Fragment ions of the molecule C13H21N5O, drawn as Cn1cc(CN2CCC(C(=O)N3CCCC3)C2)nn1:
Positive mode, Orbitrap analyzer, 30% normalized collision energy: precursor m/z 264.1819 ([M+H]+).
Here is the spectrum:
55.0542:129 68.0494:334 72.0806:159 84.0807:145 97.0759:805 98.0599:968 122.0598:92 137.1073:90 140.1069:999 165.1022:483 169.1336:200 181.1335:956 195.1492:348 205.1336:113 236.1758:173 264.1818:295
